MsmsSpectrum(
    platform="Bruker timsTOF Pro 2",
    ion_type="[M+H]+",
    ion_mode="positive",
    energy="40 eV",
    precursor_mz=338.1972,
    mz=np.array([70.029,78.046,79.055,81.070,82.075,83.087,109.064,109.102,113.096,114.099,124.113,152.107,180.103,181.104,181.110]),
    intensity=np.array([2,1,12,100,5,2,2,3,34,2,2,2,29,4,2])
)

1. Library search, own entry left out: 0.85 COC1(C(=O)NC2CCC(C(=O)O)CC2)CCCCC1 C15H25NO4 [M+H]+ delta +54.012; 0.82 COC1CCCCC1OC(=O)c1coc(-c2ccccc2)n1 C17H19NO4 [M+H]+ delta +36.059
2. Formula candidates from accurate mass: C19H31NS2 (+0.4 ppm), C11H25ClFN9 (-1.9 ppm), C18H27NO5 (+3.0 ppm); 21 CHNOPSFCl formulas within 10 ppm
3. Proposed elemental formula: C18H27NO5
4. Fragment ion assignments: 180.103 C10H14NO2+, 113.096 C7H13O+, 81.070 C6H9+
5. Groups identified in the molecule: ester; imide; methoxy
6. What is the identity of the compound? 3-methoxycyclohexyl 2-(1,3-dioxo-octahydro-1H-isoindol-2-yl)propanoate
7. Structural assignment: COC1CCCC(OC(=O)C(C)N2C(=O)C3CCCCC3C2=O)C1
